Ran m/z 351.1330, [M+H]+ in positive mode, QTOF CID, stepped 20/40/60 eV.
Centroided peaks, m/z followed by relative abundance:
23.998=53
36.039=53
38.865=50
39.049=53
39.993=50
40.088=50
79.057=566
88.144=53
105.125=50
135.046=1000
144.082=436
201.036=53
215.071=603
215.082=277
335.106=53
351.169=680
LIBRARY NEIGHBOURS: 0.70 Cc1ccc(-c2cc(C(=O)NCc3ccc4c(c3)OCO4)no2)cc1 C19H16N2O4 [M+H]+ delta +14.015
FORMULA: C18H17F3N2O2
FRAGMENTS: 135.046 C8H7O2+; 23.998 C2+
RDBE: 10
SMILES: O=C(O)c1cccc(CNc2ccc3c(c2)CN(CC(F)(F)F)C3)c1
